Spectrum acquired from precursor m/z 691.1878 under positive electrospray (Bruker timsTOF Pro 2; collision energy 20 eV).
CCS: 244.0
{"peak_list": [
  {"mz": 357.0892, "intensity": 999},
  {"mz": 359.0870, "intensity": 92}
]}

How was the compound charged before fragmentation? [2M+Na]+. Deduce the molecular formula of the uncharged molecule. C16H18N2O4S.
